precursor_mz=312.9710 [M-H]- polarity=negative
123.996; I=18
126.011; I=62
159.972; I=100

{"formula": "C13H9Cl3N2O", "groups": "urea, benzene ring, aryl chloride", "smiles": "O=C(Nc1ccc(Cl)cc1)Nc1ccc(Cl)c(Cl)c1", "name": "Triclocarban", "instrument": "Orbitrap ID-X", "collision_energy": "NCE 60"}
